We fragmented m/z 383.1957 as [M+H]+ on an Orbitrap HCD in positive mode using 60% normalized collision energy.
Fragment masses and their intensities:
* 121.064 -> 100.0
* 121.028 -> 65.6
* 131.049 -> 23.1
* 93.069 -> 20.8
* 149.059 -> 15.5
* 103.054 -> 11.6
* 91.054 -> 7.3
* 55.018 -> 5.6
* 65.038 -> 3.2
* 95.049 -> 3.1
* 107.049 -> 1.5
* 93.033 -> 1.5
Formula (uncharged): C22H26N2O4. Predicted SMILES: CCOc1ccc(N2CC(CNC(=O)c3ccccc3OCC)CC2=O)cc1.
